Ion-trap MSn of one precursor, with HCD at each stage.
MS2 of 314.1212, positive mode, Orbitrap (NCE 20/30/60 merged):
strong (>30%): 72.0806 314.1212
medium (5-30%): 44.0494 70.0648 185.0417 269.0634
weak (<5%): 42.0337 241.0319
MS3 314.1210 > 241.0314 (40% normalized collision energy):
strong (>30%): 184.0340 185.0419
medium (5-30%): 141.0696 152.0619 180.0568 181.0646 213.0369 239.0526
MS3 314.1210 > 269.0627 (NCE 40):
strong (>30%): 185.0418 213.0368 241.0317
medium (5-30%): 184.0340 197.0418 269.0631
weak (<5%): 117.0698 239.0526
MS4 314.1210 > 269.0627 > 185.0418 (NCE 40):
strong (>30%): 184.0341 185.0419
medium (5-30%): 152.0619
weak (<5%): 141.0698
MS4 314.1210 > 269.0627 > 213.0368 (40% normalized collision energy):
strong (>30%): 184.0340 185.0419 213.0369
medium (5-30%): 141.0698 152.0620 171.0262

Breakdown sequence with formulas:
C18H20NO2S+ -(C4H11N)-> C14H9O2S+
C18H20NO2S+ -(C2H7N)-> C16H13O2S+ -(C4H4O2)-> C12H9S+
C18H20NO2S+ -(C2H7N)-> C16H13O2S+ -(C3H4O)-> C13H9OS+
Question: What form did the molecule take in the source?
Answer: [M+H]+
Question: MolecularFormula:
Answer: C18H19NO2S
Question: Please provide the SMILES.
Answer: CN(C)CCOc1ccc2c(c1)Sc1ccccc1CC2=O
Question: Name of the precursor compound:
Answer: 7-[2-(dimethylamino)ethoxy]dibenzo[b,f]thiepin-10(11H)-one
